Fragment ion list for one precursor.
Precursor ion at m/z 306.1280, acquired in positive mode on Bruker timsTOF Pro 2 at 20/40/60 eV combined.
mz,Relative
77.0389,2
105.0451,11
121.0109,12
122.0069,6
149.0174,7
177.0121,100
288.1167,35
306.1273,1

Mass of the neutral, [M+H]+ basis: 306.1280 - 1.0073 = 305.1207 Da
Of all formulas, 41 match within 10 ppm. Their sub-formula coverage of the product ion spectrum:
C15H19N3O2S +3.0 ppm, 100%
C14H21ClFNO3 +4.3 ppm, 83%
C12H17F2N3O4 +6.6 ppm, 86%
Since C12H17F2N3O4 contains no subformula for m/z 122.0069, and C15H19N3O2S yields C6H4NS+, the latter is preferred.
Most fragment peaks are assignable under C15H19N3O2S, so it is kept (+3.0 ppm, RDBE 8).
Working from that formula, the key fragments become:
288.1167 C15H18N3OS+, loss of water (H2O)
177.0121 C8H5N2OS+, loss of C7H15NO
149.0174 C7H5N2S+, loss of C8H15NO2
122.0069 C6H4NS+, loss of C9H16N2O2
For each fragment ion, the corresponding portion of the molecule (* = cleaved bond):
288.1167 *C(C)(C)C1CCCN1C(=O)c1ccc(-c2cc[nH]n2)s1
177.0121 *C(=O)c1ccc(-c2cc[nH]n2)s1
149.0174 *c1ccc(-c2cc[nH]n2)s1
Thus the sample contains 2-{1-[5-(1H-pyrazol-3-yl)thiophene-2-carbonyl]pyrrolidin-2-yl}propan-2-ol (C15H19N3O2S), drawn as CC(C)(O)C1CCCN1C(=O)c1ccc(-c2cc[nH]n2)s1.
